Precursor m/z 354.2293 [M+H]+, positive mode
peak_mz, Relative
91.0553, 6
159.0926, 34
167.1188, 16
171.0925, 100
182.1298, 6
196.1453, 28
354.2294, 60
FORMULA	C20H27N5O
DIAGNOSTIC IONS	91.0553 = benzyl/tropylium
SMILES	CN1CCC2(CCN(C(=O)NCc3cnn(Cc4ccccc4)c3)C2)C1
INSTRUMENT	Bruker timsTOF Pro 2
COLLISION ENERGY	20 eV
CCS	174.5
